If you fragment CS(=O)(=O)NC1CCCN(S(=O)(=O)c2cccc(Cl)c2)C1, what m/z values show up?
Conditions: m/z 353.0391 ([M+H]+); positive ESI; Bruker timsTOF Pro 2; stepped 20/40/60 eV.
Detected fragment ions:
(258.036,100)
(111.000,90)
(174.962,29)
(203.989,25)
(353.040,13)
(75.023,4)
(139.006,4)
Collision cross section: 180.5
